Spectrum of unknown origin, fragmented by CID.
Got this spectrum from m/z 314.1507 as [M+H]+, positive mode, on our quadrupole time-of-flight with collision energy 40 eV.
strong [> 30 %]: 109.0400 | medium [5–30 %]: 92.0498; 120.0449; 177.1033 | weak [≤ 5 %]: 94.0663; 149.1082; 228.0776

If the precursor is [M+H]+, then M = 314.1507 - 1.0073 = 313.1434 Da.
With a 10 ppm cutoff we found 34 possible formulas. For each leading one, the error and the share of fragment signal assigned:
C10H19N9OS +0.3 ppm, 100%
C17H19N3O3 +2.5 ppm, 100%
C12H20ClN7O +5.2 ppm, 100%
C11H20N7O2P +5.8 ppm, 100%
C10H16FN9O2 +7.4 ppm, 100%
Fragment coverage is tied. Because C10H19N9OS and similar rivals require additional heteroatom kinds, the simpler C17H19N3O3 is chosen (+2.5 ppm; RDBE 10).
Breaking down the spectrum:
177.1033 C10H13N2O+, loss of C7H7NO2
120.0449 C7H6NO+, loss of C10H14N2O2
109.0400 C5H5N2O+, loss of C12H15NO2
92.0498 C6H6N+, loss of C11H14N2O3
Q: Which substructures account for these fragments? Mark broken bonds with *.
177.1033 *C(=O)c1cc(C)n(C(C)C2CC2)n1
109.0400 *C(=O)c1cc(C)n(*)n1
92.0498 *Nc1cccc(*)c1
Spectrum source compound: Cc1cc(C(=O)Nc2cccc(C(=O)O)c2)nn1C(C)C1CC1, C17H19N3O3.
